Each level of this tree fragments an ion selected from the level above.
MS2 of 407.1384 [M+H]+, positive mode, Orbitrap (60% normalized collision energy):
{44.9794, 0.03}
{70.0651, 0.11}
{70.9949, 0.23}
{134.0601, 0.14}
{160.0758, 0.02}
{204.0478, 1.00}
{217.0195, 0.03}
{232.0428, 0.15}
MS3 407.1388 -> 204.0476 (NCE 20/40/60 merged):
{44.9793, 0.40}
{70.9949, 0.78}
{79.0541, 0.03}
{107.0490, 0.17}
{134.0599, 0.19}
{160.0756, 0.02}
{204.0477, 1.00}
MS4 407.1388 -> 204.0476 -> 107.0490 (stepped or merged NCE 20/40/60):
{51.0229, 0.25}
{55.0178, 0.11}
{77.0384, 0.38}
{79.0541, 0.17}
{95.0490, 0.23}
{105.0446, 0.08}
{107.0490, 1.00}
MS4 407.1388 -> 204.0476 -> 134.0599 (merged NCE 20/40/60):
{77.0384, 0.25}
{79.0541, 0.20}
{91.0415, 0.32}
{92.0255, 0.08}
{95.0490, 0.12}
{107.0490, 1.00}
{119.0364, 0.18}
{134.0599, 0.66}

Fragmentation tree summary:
C18H23N4O5S+ -(C7H13N3O4)-> C11H10NOS+ -(C4H3NS)-> C7H7O+
What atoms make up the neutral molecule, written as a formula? C18H22N4O5S. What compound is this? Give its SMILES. COc1ccccc1-c1nc(CC(=O)NC(CCCNC(N)=O)C(=O)O)cs1.
